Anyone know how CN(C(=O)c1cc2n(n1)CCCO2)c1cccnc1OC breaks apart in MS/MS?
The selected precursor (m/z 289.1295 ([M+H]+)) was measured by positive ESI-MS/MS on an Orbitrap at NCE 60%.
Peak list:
ions = {67.0287: (3, "C3H3N2+"), 68.0128: 14, 93.0444: (7, "C5H5N2+"), 95.0236: (12, "C4H3N2O+"), 123.0549: (3, "C6H7N2O+"), 151.0498: (27, "C7H7N2O2+"), 169.0605: 100}
